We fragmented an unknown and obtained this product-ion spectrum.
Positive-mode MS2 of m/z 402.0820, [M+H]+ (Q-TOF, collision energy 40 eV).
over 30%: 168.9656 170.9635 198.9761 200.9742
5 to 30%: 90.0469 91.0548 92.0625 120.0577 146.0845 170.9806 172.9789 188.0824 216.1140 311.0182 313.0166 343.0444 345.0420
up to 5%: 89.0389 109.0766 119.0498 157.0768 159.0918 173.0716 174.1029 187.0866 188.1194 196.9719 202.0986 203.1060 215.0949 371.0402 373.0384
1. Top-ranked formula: C19H20BrN3O2
2. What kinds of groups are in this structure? methoxy, tertiary amine, benzene ring, pyridine, pyrimidine, aryl bromide
3. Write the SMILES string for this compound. COc1ccc(Br)cc1CN(C)Cc1cc(=O)n2cc(C)ccc2n1
